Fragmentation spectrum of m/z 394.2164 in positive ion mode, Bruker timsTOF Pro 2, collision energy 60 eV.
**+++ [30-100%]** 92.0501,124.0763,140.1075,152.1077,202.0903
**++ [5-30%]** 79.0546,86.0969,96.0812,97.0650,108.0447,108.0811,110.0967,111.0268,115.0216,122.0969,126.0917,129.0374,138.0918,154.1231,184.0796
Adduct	[M+H]+
Formula	C20H31N3O3S
Smiles	CC(C)CNC(=O)CN1CCOC2(CCS(=O)(=Nc3ccccc3)CC2)C1
